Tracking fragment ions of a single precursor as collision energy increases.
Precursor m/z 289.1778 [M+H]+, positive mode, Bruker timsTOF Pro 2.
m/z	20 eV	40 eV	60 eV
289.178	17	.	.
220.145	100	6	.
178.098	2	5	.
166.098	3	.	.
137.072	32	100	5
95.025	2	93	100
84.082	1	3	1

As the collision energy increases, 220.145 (C12H18N3O+) gives way to 95.025 (C4H3N2O+) as the dominant ion.
1. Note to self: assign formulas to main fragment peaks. 220.145 C12H18N3O+; 137.072 C7H9N2O+; 95.025 C4H3N2O+
2. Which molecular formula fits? C14H20N6O
3. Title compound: 1-[1-(propan-2-yl)-1H-pyrazole-3-carbonyl]-3-(1H-1,2,4-triazol-1-yl)piperidine
4. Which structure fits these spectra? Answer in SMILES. n1(C(C)C)ccc(C(=O)N2CCCC(n3cncn3)C2)n1
